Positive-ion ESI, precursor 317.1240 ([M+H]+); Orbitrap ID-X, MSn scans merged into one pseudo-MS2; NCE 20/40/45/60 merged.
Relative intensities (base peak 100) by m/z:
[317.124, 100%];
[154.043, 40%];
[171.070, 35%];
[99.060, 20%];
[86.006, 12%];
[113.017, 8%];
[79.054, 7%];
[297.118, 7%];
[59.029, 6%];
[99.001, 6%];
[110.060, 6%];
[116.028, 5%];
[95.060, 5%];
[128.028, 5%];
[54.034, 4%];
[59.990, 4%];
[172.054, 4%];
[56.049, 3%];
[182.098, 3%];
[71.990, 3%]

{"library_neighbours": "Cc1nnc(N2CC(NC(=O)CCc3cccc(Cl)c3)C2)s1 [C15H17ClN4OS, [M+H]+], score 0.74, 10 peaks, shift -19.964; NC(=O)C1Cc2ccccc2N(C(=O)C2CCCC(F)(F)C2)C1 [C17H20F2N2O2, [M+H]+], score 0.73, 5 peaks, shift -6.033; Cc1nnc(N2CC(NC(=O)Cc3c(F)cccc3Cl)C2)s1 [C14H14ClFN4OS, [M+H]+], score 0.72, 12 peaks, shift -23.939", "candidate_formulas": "C13H18F2N4OS (-0.7 ppm), C10H16F4N4O3 (+2.8 ppm), C14H20O8 (+2.9 ppm), C9H25N4O2PS2 (+3.4 ppm), C12H25FO4S2 (-3.5 ppm); 26 CHNOPSFCl formulas within 5 ppm", "formula": "C13H18F2N4OS", "smiles": "Cc1nnc(N2CC(NC(=O)C3CCC(F)(F)CC3)C2)s1", "name": "4,4-Difluoro-N-[1-(5-methyl-1,3,4-thiadiazol-2-yl)azetidin-3-yl]cyclohexane-1-carboxamide"}
